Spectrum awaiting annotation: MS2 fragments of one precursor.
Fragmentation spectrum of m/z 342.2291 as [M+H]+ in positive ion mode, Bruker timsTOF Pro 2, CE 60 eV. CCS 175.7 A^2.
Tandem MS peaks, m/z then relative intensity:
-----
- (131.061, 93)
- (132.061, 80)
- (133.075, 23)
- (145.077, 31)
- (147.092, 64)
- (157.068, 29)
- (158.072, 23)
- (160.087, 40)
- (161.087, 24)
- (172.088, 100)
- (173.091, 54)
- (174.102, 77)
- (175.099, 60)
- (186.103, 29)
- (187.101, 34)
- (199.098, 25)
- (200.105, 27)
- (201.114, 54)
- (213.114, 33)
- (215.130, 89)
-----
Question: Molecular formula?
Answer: C19H27N5O
Question: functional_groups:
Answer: tertiary amine; aniline nitrogen; pyridine; piperazine; pyrazole
Question: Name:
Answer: 1-[5-(3,5-dimethyl-1H-pyrazol-1-yl)pyridin-2-yl]-4-[(oxolan-3-yl)methyl]piperazine
Question: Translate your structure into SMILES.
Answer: Cc1cc(C)n(-c2ccc(N3CCN(CC4CCOC4)CC3)nc2)n1
